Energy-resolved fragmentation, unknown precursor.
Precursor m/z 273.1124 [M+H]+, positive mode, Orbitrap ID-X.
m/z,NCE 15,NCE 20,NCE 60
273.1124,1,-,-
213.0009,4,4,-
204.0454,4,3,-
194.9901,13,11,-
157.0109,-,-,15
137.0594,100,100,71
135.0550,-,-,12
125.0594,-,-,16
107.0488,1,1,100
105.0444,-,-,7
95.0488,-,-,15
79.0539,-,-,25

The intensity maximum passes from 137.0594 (C8H9O2+) at low energy to 107.0488 (C7H7O+) at high energy.
What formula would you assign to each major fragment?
137.0594 C8H9O2+, 125.0594 C7H9O2+, 107.0488 C7H7O+, 95.0488 C6H7O+, 79.0539 C6H7+
Deduce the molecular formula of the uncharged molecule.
C16H16O4
Compound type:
Linear 1,3-diarylpropanoids
Predicted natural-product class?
Shikimates and Phenylpropanoids; Flavonoids
Known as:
Loureirin C
SMILES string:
COc1cc(O)ccc1CCC(=O)c1ccc(O)cc1
Which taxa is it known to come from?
Dracaena draco, Dracaena cochinchinensis, Dracaena cinnabari, Dracaena cambodiana
